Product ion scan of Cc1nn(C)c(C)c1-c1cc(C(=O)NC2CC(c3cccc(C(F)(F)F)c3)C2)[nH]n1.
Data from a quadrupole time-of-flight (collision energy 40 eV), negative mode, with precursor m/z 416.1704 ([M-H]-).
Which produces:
175.099 | 100% <C9H11N4->
244.121 | 97% <C12H14N5O->
218.105 | 29% <C10H12N5O->
416.170 | 25% <C21H21F3N5O->
134.072 | 22% <C7H8N3->
160.074 | 6%
240.062 | 2%
119.049 | 2%
Ion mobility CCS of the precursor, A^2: 217.5
